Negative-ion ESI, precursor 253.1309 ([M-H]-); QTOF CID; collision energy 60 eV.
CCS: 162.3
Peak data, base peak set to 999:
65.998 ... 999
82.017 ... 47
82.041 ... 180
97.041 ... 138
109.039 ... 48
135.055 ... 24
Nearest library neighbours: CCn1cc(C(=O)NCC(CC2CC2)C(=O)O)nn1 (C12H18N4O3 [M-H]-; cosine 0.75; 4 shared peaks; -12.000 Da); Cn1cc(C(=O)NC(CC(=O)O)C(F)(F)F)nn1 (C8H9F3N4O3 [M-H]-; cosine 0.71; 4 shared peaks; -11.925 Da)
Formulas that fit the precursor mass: C11H18N4O3 (+1.1 ppm), C9H20F2N4S (+2.0 ppm), C8H19FN4O4 (-3.4 ppm), C10H23ClN2O3 (-6.1 ppm), C10H22O7 (+6.4 ppm); 10 CHNOPSFCl formulas within 10 ppm
Composition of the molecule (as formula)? C11H18N4O3
MS2 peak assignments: 82.041 C3H4N3-
Assigned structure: CCC(CC)(CC(=O)O)NC(=O)c1cn(C)nn1
Identify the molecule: 3-ethyl-3-[(1-methyl-1H-1,2,3-triazol-4-yl)formamido]pentanoic acid
